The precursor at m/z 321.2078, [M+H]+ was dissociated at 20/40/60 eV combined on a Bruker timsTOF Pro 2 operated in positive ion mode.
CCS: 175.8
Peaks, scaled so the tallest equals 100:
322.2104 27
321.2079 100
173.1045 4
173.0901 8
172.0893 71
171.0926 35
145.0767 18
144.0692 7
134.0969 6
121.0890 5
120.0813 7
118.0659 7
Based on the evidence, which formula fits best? C20H24N4. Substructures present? secondary amine; aniline nitrogen; benzene ring; imidazole. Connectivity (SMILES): CC(NCc1cccc(N(C)C)c1)c1ccc(-n2ccnc2)cc1.
